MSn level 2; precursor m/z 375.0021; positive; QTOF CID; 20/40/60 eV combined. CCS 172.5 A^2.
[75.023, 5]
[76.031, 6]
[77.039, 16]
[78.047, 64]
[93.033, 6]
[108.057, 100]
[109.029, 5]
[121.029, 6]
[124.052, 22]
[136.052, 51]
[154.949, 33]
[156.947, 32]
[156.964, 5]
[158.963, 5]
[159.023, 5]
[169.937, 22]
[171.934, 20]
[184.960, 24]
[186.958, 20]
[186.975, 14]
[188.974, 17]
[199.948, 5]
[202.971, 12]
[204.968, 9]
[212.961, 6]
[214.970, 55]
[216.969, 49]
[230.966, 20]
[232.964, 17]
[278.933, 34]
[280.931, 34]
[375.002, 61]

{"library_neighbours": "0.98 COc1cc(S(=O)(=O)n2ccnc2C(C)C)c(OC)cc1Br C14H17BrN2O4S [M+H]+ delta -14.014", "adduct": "[M+H]+", "formula": "C13H15BrN2O4S", "smiles": "CCc1nccn1S(=O)(=O)c1cc(OC)c(Br)cc1OC"}
